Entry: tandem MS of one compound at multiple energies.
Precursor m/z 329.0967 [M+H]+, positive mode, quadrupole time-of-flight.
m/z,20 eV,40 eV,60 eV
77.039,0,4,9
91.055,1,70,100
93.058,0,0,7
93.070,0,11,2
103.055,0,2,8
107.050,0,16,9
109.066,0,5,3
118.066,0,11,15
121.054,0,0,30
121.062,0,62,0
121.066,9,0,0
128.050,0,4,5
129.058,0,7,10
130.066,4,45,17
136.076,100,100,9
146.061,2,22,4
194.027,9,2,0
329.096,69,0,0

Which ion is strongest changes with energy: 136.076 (C8H10NO+) at the low end, 91.055 (C7H7+) at the high end.
{"fragments": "136.076 C8H10NO+, 130.066 C9H8N+, 129.058 C9H7N+, 118.066 C8H8N+, 107.050 C7H7O+, 93.070 C7H9+, 91.055 C7H7+", "formula": "C17H16N2O3S", "smiles": "COc1ccccc1CNS(=O)(=O)c1cnc2ccccc2c1", "name": "N-[(2-methoxyphenyl)methyl]quinoline-3-sulfonamide"}
